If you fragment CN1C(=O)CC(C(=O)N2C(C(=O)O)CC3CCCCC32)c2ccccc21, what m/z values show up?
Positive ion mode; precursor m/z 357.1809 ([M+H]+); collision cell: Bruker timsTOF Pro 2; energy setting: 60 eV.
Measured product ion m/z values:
Product m/z   abundance
=======================
    81.0705         9.2
   115.0553         7.9
   117.0582        35.6
   124.1129        28.1
   132.0818        75.5
   145.0529        15.9
   160.0768       100.0
Ion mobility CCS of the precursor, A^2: 179.9
